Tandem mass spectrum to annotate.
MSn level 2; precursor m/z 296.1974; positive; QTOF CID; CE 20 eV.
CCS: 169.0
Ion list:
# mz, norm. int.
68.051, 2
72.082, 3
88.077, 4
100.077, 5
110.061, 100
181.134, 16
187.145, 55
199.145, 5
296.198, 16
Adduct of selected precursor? [M+H]+
Give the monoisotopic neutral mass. 295.1896
Looking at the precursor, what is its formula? C15H26N3O3+
Determine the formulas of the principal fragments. 199.145 C10H19N2O2+; 187.145 C9H19N2O2+; 181.134 C10H17N2O+; 110.061 C6H8NO+; 100.077 C5H10NO+
Which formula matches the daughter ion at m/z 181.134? C10H17N2O+
From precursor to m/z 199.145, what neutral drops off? C5H7NO
Motif-indicating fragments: 100.077 = methylene-morpholinium, 72.082 = valine immonium
Which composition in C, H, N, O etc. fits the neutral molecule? C15H25N3O3
Q: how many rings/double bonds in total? 5
Functional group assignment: amide, secondary amine, morpholine
Structure, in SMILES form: Cc1onc(C)c1CNC(C(=O)N1CCOCC1)C(C)C
